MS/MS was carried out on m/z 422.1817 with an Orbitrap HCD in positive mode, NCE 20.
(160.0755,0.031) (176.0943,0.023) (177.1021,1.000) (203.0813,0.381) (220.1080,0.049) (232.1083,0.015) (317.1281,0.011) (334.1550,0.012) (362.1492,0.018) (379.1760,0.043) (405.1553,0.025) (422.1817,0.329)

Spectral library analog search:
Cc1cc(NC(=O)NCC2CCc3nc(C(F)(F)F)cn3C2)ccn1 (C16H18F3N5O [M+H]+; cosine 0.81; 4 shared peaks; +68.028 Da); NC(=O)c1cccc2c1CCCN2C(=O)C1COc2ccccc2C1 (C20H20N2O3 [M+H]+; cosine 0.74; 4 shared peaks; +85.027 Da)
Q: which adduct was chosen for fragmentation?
[M+H]+
Candidate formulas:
C14H33ClN3O7P (-0.1 ppm), C22H23N5O4 (-1.4 ppm), C12H32N5O7PS (-3.8 ppm), C17H32ClF3NO3P (-3.8 ppm), C20H22F3N5O2 (+4.4 ppm); 66 CHNOPSFCl formulas within 5 ppm
Chemical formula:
C22H23N5O4
Translate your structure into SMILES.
C1(=O)CCCN1c1ccc(NC(=O)NCc2ccc(C3(C)NC(=O)NC3=O)cc2)cc1
